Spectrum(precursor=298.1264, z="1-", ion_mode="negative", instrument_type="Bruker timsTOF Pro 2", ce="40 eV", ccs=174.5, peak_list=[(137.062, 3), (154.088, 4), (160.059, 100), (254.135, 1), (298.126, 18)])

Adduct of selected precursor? [M-H]-
Provide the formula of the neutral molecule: C15H19F2NO3
Report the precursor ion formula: C15H18F2NO3-
For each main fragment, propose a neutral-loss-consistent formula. 160.059 C7H8F2NO-, 154.088 C8H12NO2-
In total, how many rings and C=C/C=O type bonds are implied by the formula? 6
Which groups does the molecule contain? carboxylic acid, amide
Proposed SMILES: O=C(O)C1C2CCC(C2)C1NC(=O)C1C2CCC(F)(F)C21
